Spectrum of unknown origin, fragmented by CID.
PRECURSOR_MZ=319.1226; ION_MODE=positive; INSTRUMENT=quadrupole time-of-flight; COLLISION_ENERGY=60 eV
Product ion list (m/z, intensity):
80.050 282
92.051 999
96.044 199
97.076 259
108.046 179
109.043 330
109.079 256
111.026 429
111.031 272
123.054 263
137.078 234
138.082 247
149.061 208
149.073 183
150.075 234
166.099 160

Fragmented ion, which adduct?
[M+H]+
Give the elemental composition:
C15H18N4O2S
Assigned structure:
Cn1cnc2c(c1=O)CCN(C(=O)NCCc1ccsc1)C2
